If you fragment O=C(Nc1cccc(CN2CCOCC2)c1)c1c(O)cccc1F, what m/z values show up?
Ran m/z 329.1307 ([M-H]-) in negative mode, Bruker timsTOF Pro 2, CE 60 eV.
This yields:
mz,intensity,formula
91.016,198,
91.019,101,C6H3O-
111.025,999,C6H4FO-
Collision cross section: 197.0
